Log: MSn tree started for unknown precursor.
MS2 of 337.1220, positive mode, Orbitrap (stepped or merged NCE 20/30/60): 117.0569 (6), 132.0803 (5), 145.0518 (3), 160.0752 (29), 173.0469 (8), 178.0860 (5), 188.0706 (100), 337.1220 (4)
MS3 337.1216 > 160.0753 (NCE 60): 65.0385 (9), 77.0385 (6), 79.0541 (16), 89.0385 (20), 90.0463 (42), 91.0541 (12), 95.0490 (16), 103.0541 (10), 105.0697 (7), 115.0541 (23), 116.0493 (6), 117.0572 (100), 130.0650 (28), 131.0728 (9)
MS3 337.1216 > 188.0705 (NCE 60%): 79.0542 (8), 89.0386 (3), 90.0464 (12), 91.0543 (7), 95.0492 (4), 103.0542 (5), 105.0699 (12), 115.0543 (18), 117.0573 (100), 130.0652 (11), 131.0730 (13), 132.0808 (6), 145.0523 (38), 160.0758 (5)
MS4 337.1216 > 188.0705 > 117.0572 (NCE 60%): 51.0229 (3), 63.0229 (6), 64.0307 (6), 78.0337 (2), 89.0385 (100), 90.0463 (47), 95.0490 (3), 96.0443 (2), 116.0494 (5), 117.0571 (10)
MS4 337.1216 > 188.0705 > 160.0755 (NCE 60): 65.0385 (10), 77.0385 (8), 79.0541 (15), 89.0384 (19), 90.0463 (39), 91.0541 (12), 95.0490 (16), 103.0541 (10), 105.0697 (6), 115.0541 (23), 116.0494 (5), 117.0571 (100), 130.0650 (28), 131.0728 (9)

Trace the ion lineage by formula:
C16H21N2O4S+ -(C6H11NO3S)-> C10H10NO+
C16H21N2O4S+ -(C5H11NO2S)-> C11H10NO2+ -(C3H3O2)-> C8H7N+
C16H21N2O4S+ -(C5H11NO2S)-> C11H10NO2+ -(CO)-> C10H10NO+
How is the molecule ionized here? [M+H]+. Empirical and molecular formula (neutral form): C16H20N2O4S. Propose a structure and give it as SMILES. CC1(C)C(=O)Nc2ccc(C(=O)N3CCC(S(C)(=O)=O)C3)cc21.
